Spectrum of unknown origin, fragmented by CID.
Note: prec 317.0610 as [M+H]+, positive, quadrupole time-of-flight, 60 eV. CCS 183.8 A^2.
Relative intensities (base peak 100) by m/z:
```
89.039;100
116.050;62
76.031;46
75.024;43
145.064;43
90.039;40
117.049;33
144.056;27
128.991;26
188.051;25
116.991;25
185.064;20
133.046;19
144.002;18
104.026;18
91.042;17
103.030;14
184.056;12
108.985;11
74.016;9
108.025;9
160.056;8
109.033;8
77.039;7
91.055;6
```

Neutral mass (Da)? 316.0527. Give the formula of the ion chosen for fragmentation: C15H11ClFN4O+. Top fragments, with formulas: 185.064 C12H8FN+, 184.056 C12H7FN+, 144.056 C8H6N3+, 144.002 C6H4ClFN+, 128.991 C6H3ClF+. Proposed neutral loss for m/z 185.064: C3H3ClN3O. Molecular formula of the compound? C15H10ClFN4O. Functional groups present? amide, benzene ring, aryl fluoride, aryl chloride. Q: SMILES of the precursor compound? c1ccc(C(=O)Nc2cc(F)cc(Cl)c2)cc1-n1ccnn1. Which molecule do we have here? N-(3-chloro-5-fluorophenyl)-3-(1H-1,2,3-triazol-1-yl)benzamide.
